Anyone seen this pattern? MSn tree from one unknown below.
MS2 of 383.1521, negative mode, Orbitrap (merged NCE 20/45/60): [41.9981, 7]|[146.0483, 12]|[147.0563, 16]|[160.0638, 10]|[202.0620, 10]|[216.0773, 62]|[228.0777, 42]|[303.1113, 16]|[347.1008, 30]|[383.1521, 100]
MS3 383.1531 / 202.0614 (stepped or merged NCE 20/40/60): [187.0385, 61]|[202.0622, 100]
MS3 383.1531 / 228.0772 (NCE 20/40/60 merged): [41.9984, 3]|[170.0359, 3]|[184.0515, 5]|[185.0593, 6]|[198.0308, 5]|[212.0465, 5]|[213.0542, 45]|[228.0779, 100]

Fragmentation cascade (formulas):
C20H20FN4O3-, minus C10H12FNO gives C10H8N3O2-
C20H20FN4O3-, minus C8H10FNO gives C12H10N3O2-
Adduct: [M-H]-
Formula: C20H21FN4O3
Name: 6-[4-(4-fluoro-2-methoxyphenyl)piperazine-1-carbonyl]-1-methyl-2,3-dihydro-1H-1,3-benzodiazol-2-one
Smiles: COc1cc(F)ccc1N1CCN(C(=O)c2ccc3[nH]c(=O)n(C)c3c2)CC1
